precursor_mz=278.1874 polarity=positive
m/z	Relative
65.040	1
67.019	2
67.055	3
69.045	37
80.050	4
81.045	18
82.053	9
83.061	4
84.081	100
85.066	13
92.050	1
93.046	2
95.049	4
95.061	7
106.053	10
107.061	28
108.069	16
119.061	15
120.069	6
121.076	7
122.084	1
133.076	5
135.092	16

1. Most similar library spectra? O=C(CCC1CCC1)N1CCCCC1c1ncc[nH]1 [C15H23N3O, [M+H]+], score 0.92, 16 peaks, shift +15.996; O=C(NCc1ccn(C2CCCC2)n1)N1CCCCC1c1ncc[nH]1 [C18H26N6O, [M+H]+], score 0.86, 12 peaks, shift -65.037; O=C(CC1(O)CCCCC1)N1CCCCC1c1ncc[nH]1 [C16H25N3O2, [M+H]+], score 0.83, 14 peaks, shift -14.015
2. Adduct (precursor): [M+H]+
3. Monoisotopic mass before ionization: 277.1790
4. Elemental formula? C15H23N3O2
5. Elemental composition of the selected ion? C15H24N3O2+
6. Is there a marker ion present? 84.081 = tetrahydropyridinium (piperidine type)
7. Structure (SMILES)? C1CCN(C(=O)CC2(OC)CCC2)C(c2ncc[nH]2)C1
8. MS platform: Bruker timsTOF Pro 2
9. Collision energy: 60 eV
